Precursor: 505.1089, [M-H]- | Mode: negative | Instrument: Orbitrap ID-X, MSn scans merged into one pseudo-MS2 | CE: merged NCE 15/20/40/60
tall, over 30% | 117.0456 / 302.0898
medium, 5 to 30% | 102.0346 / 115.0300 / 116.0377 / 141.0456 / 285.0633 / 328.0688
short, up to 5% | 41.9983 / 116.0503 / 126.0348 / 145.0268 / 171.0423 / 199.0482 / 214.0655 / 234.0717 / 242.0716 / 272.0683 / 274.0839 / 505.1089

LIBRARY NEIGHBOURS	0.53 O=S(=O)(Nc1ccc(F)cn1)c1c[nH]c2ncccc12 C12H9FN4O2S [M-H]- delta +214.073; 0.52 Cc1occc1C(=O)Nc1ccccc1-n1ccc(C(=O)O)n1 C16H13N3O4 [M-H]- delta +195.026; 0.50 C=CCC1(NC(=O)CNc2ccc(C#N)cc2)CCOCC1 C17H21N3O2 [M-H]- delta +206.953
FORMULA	C24H16F6N4O2
CLASS	Stilbenes
NAME	Metaflumizone
SMILES	N#Cc1ccc(CC(=NNC(=O)Nc2ccc(OC(F)(F)F)cc2)c2cccc(C(F)(F)F)c2)cc1
